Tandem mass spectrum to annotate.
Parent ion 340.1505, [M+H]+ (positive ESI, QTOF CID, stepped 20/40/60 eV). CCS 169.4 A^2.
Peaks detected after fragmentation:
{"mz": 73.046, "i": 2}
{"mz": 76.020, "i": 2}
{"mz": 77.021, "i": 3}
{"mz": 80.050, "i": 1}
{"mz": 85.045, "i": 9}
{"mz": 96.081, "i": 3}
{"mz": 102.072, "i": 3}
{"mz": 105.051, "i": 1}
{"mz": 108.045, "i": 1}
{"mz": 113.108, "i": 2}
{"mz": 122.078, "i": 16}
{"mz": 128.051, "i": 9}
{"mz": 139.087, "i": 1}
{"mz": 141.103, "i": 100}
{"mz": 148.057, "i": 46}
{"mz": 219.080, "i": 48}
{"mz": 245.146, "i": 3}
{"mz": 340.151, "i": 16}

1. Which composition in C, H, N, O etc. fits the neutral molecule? C13H23F2N3O3S
2. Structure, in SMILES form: CS(=O)(=O)NCC1CCCCN1C(=O)N1CCC(F)(F)CC1
